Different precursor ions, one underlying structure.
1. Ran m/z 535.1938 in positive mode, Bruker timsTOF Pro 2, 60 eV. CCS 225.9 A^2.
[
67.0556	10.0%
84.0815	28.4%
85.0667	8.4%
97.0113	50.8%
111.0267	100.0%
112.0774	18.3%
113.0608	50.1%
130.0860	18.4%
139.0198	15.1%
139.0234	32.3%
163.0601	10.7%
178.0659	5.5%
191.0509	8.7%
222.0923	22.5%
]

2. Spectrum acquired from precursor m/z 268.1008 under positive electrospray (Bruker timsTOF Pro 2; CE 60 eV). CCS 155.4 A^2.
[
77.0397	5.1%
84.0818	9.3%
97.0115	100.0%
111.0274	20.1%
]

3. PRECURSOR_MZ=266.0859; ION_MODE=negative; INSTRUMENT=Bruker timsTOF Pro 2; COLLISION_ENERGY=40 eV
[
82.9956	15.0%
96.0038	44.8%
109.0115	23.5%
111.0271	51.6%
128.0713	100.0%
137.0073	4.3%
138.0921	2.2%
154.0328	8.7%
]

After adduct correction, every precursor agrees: 267.0933 from 535.1938 as [2M+H]+, 267.0935 from 268.1008 as [M+H]+, 267.0932 from 266.0859 as [M-H]-.
{"formula": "C13H17NO3S", "fragments": "from the [M+H]+ precursor, 111.0274 C6H7S+; 97.0115 C5H5S+; 84.0818 C5H10N+; 77.0397 C6H5+", "smiles": "CC(NC(=O)CCc1ccsc1)(C(=O)O)C1CC1", "name": "2-cyclopropyl-2-[3-(thiophen-3-yl)propanamido]propanoic acid"}
